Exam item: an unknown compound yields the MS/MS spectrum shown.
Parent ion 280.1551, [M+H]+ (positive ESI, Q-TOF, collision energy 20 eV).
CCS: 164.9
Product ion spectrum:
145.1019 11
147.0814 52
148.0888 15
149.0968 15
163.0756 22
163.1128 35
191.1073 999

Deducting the [M+H]+ adduct from the precursor gives 280.1551 - 1.0073 = 279.1478 Da.
Within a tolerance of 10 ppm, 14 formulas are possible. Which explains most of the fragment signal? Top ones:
C15H21NO4 +2.7 ppm, 100%
C13H18FN5O -6.1 ppm, 100%
C9H22N5O3P +6.4 ppm, 100%
C8H18FN7O3 +8.3 ppm, 100%
Candidate C15H21NO4 preferred (+2.7 ppm, RDBE 6); candidates such as C13H18FN5O achieve the same coverage only with more heteroatom kinds.
Reading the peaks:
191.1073 C12H15O2+, loss of C3H7NO2
163.1128 C11H15O+, loss of C4H7NO3
147.0814 C10H11O+, loss of C5H11NO3
Substructures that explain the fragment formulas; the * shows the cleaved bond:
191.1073 *Cc1cc2c(cc1OCC)CC(C)O2
147.0814 *Cc1cc2c(cc1*)CC(C)O2
Formula C15H21NO4 - structure c1c2c(cc(CN(C)CC(=O)O)c1OCC)OC(C)C2.
Chiral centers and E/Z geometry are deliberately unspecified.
